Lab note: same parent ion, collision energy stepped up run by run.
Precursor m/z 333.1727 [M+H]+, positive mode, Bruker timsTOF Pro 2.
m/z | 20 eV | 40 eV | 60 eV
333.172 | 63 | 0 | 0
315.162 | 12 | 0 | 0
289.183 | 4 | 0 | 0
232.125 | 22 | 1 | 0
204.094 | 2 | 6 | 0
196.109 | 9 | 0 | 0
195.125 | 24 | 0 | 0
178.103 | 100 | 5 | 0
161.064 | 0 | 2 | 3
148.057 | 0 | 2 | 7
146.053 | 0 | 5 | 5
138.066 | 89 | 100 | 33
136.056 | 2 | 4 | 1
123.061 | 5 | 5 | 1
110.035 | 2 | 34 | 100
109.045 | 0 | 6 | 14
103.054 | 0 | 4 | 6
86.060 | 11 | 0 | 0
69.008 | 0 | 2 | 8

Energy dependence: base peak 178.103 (C11H13FN+) at low CE -> 110.035 (C4H4N3O+) at high CE.
Question: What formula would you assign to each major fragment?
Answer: 315.162 C17H20FN4O+; 178.103 C11H13FN+; 138.066 C6H8N3O+; 110.035 C4H4N3O+; 109.045 C7H6F+; 86.060 C4H8NO+
Question: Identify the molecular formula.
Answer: C17H21FN4O2
Question: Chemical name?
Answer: 4-(2-ethyl-5-methyl-2H-1,2,3-triazole-4-carbonyl)-2-(4-fluorophenyl)-6-methylmorpholine
Question: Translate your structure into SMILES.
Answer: CCn1nc(C)c(C(=O)N2CC(C)OC(c3ccc(F)cc3)C2)n1
